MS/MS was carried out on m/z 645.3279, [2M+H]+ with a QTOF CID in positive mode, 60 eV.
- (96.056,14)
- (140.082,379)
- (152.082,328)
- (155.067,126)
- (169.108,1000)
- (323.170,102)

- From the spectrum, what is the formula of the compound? C16H20F2N4O
- Precursor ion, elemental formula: C32H41F4N8O2+
- Give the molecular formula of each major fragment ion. 169.108 C7H13N4O+; 152.082 C7H10N3O+; 140.082 C6H10N3O+
- Structural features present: secondary amine; benzene ring; aryl fluoride
- Canonical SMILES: c1c(C(C)(C)NCc2nnc3n2CCOCC3)ccc(F)c1F
- Identify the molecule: [2-(3,4-difluorophenyl)propan-2-yl]({5H,6H,8H,9H-[1,2,4]triazolo[4,3-d][1,4]oxazepin-3-yl}methyl)amine
